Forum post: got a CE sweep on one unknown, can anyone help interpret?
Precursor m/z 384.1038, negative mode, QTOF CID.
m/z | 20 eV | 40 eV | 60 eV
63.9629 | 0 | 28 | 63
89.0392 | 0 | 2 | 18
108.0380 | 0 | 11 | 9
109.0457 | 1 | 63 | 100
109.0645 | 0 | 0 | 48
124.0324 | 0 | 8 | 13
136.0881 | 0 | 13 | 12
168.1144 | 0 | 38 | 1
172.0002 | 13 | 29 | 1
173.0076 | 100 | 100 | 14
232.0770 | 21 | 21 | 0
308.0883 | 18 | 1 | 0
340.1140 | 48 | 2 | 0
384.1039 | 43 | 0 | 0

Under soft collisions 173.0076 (C7H6FO2S-) leads; under hard collisions 109.0457 (C7H6F-) leads.
Precursor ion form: [M-H]-. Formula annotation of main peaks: 340.1140 C15H19FN3O3S-, 308.0883 C14H15FN3O2S-, 173.0076 C7H6FO2S-, 168.1144 C8H14N3O-, 136.0881 C7H10N3-, 109.0645 C7H9O-, 109.0457 C7H6F-, 108.0380 C7H5F-. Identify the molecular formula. C16H20FN3O5S. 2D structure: n1(CCOC)nc(C)c(NS(=O)(=O)c2cc(F)c(C)c(C(=O)O)c2)c1C. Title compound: 3-fluoro-5-{[1-(2-methoxyethyl)-3,5-dimethyl-1H-pyrazol-4-yl]sulfamoyl}-2-methylbenzoic acid.
